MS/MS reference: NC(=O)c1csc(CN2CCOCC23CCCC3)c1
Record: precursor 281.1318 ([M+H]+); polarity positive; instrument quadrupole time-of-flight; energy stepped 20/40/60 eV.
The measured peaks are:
85.011 = 8 [C4H5S+]
94.996 = 3 [C5H3S+]
97.011 = 4 [C5H5S+]
112.022 = 3 [C5H6NS+]
113.006 = 38 [C5H5OS+]
140.017 = 100 [C6H6NOS+]
183.059 = 4 [C8H11N2OS+]
201.070 = 2 [C8H13N2O2S+]
281.133 = 15 [C14H21N2O2S+]
